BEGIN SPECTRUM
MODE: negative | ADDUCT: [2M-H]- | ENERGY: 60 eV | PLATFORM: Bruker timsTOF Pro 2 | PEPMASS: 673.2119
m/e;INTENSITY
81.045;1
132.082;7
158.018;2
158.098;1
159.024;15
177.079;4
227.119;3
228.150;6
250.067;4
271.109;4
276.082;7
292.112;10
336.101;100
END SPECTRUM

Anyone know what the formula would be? C15H19N3O4S
Key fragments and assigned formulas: 292.112 C14H18N3O2S-; 159.024 C5H7N2O2S-; 132.082 C9H10N-
Groups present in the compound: carboxylic acid, aniline nitrogen, sulfonamide, benzene ring, imidazole
Best-matching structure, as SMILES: Cc1nc(S(=O)(=O)Nc2ccc(C(C)CC(=O)O)cc2)cn1C
